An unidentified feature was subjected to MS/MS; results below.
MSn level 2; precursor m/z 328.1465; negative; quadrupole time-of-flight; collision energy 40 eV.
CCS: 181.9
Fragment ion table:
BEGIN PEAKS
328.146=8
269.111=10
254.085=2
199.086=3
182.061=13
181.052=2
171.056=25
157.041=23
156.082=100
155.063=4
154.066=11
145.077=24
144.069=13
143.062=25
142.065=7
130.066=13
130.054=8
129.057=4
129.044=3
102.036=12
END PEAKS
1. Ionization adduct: [M-H]-
2. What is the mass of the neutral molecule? 329.1528
3. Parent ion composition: C21H18N3O-
4. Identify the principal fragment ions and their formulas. 171.056 C10H7N2O-, 156.082 C11H10N-, 143.062 C9H7N2-
5. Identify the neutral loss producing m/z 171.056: C11H11N
6. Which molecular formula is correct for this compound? C21H19N3O
7. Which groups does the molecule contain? amide; benzene ring; pyridine; indole
8. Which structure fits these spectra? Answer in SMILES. Cc1[nH]c2ccccc2c1NC(=O)CCc1ccc2ccccc2n1
